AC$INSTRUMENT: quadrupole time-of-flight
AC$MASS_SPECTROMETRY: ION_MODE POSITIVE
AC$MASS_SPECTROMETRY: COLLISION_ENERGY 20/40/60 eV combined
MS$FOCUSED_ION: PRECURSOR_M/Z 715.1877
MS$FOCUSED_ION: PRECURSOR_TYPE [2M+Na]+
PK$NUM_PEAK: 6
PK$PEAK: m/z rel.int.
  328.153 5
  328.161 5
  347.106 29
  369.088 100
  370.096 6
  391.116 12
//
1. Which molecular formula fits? C17H18N2O4S
2. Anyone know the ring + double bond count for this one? 10
3. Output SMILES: COCc1nc(C(=O)N2CC(C(=O)O)C(c3ccccc3)C2)cs1
4. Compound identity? rac-(3R,4R)-1-[2-(methoxymethyl)-1,3-thiazole-4-carbonyl]-4-phenylpyrrolidine-3-carboxylic acid
